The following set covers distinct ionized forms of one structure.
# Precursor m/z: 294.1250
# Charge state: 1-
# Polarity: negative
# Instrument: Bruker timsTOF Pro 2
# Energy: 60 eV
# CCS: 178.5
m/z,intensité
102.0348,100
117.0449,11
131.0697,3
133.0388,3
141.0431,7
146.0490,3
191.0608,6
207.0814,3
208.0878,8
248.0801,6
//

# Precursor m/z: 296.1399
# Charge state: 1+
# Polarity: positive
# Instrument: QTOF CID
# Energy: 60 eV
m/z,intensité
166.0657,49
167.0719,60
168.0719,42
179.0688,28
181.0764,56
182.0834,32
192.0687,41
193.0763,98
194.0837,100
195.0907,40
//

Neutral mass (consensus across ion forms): 295.1323 from 294.1250 as [M-H]-, 295.1326 from 296.1399 as [M+H]+
- Elemental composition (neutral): C17H17N3O2
- Exercise: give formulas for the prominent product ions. from the [M+H]+ precursor, 194.0837 C13H10N2+; 193.0763 C13H9N2+; 192.0687 C13H8N2+
- Canonical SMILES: CCOCC(=O)Nc1ccc(-n2ncc3ccccc32)cc1
